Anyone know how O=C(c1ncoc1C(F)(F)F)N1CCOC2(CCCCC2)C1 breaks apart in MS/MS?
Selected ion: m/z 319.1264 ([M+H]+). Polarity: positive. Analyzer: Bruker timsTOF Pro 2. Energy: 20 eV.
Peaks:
strong (>30%) at m/z 207.038, 225.049, 319.127.
medium (5-30%) at m/z 95.086.
weak (<5%) at m/z 237.048.
Collision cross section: 161.8
